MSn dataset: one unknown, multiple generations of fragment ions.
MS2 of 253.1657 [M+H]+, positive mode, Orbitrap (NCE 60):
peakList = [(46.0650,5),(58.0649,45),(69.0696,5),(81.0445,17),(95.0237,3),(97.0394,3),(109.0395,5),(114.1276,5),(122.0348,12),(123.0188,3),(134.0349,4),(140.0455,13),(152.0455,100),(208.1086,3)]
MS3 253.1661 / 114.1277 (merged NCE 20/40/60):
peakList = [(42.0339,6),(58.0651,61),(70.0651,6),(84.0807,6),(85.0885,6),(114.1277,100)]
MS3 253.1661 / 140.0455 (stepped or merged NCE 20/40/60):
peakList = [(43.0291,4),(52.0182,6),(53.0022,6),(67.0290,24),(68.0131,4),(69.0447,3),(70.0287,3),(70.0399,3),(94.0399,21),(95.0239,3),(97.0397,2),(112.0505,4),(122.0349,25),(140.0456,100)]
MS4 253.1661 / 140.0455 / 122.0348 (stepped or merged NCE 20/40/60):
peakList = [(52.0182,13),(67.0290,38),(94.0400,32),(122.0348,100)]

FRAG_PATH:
C12H21N4O2+, minus C5H5N3O2 gives C7H16N+
C12H21N4O2+, minus C7H15N gives C5H6N3O2+, minus H2O gives C5H4N3O+
MolecularFormula: C12H20N4O2. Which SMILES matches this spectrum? CN(C)CC(C)(C)CNc1ncc(C(=O)O)cn1.
